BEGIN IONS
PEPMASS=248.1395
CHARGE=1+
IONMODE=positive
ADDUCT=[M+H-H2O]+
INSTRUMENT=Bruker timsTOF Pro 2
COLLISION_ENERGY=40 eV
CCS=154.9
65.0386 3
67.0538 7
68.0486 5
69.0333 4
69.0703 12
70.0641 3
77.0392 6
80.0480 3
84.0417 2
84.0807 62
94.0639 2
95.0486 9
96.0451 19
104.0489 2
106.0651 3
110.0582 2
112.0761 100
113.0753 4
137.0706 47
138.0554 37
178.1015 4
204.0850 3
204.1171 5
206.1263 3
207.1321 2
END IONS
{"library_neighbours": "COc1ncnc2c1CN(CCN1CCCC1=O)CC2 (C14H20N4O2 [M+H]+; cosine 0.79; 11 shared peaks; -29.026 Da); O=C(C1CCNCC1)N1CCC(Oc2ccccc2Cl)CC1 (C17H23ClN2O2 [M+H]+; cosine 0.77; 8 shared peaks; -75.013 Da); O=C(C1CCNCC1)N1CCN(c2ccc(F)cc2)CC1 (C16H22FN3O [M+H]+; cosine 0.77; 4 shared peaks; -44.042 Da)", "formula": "C13H19N3O3", "fragments": "138.0554 C7H8NO2+, 137.0706 C7H9N2O+, 112.0761 C6H10NO+, 96.0451 C5H6NO+, 95.0486 C6H7O+, 84.0807 C5H10N+, 69.0703 C5H9+, 67.0538 C5H7+", "diagnostic_ions": "84.0807 = tetrahydropyridinium (piperidine type)", "rdbe": "6", "smiles": "CCc1nc(C(=O)NC2CCC(=O)NC2C)c(C)o1"}
